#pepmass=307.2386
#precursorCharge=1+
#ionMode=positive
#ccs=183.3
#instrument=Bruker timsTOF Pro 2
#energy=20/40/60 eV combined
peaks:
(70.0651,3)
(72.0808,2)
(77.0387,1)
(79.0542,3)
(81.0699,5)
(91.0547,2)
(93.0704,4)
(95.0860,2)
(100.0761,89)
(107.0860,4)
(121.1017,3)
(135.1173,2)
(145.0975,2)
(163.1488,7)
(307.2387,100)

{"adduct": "[M+H]+", "formula": "C18H30N2O2", "smiles": "CC(NC(=O)CN1CCOCC1)C12CC3CC(CC(C3)C1)C2"}
